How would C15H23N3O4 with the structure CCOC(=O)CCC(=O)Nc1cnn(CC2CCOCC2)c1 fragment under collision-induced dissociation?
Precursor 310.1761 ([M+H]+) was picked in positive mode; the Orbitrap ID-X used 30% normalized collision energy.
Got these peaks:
MZ | RA
----- | -----
43.0178 | 37
57.0334 | 44
69.0697 | 94
73.0283 | 26
81.0697 | 112
99.0803 | 615
101.0232 | 999
129.0545 | 545
166.0610 | 150
178.0611 | 63
182.1288 | 244
264.1342 | 596
310.1766 | 35
